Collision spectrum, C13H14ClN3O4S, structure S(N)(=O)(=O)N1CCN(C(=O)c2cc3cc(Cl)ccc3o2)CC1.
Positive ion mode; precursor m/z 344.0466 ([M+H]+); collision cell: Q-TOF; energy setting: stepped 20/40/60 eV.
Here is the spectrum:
mz	I
123.000	45
178.990	100
222.032	18
248.047	3
265.074	76
344.046	3
CCS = 177.2
